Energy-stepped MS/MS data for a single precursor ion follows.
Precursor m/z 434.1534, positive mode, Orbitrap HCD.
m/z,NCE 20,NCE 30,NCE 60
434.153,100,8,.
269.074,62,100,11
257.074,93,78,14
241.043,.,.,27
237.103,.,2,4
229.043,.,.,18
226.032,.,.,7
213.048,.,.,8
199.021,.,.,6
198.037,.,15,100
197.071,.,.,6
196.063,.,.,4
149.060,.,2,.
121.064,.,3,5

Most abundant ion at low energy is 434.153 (C24H24N3O3S+); at high energy it is 198.037 (C12H8NS+).
Adduct	[M+H]+
Fragments	269.074 C15H13N2OS+; 257.074 C14H13N2OS+; 241.043 C13H9N2OS+; 229.043 C12H9N2OS+; 198.037 C12H8NS+
Formula	C24H23N3O3S
Name	N-[(6-ETHYL-5-OXO-5,6-DIHYDROPYRIDO[2,3-B][1,5]BENZOTHIAZEPIN-9-YL)METHYL]-2-(3-METHYLPHENOXY)ACETAMIDE
Smiles	CCN1C(=O)c2cccnc2Sc2cc(CNC(=O)COc3cccc(C)c3)ccc21
